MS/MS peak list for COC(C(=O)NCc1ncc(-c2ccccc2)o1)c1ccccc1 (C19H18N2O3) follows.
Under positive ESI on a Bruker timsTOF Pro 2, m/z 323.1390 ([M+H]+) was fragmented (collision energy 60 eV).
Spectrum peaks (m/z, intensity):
77.039:35[C6H5+] 91.055:19[C7H7+] 103.055:100[C8H7+] 105.034:24[C7H5O+] 115.055:6[C9H7+] 116.057:4 121.065:10[C8H9O+] 130.065:6[C9H8N+] 142.066:4[C10H8N+] 143.073:9[C10H9N+] 178.078:5 185.071:7[C11H9N2O+] 204.081:7 205.087:4 206.096:7 217.090:5
